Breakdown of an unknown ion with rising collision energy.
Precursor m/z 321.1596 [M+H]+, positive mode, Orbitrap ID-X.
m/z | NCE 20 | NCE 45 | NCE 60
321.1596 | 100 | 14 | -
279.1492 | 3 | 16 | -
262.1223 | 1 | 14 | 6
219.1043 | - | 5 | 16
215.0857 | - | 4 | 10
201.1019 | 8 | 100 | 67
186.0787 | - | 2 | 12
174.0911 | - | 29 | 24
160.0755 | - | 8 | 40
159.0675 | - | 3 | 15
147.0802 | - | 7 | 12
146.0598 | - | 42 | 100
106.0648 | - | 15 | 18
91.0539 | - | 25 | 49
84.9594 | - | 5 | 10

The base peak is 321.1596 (C20H21N2O2+) when the collision energy is low and 146.0598 (C9H8NO+) when it is high.
fragments	279.1492 C18H19N2O+; 262.1223 C18H16NO+; 219.1043 C16H13N+; 201.1019 C12H13N2O+; 186.0787 C11H10N2O+; 174.0911 C11H12NO+; 160.0755 C10H10NO+; 159.0675 C10H9NO+
formula	C20H20N2O2
smiles	COc1ccc2c(c1)C1=NN(C(C)=O)C(c3ccccc3)C1CC2
